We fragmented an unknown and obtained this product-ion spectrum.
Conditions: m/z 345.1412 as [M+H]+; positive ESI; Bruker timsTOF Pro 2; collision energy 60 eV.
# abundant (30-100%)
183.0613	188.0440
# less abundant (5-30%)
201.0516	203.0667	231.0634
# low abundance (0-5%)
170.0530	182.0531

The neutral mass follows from [M+H]+ as 345.1412 - 1.0073 = 344.1339 Da.
formula_candidates=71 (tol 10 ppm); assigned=C19H18F2N2O2; error=+0.8 ppm; rdbe=11
Identify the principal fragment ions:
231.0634 C14H9F2O+, loss of C5H10N2O
203.0667 C13H9F2+, loss of C6H10N2O2
201.0516 C13H7F2+, loss of C6H12N2O2
188.0440 C12H6F2+, loss of C7H13N2O2
170.0530 C12H7F+, loss of C7H12FN2O2
Suggested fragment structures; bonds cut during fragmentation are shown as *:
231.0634 *C(=O)c1ccc(-c2ccc(F)cc2C)c(F)c1
203.0667 *c1ccc(-c2ccc(F)cc2C)c(F)c1
201.0516 *c1ccc(-c2ccc(F)cc2C)c(F)c1
188.0440 *c1ccc(-c2ccc(F)cc2*)c(F)c1
Our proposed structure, Cc1cc(F)ccc1-c1ccc(C(=O)N2CCC(C(N)=O)C2)cc1F, matches the formula C19H18F2N2O2.
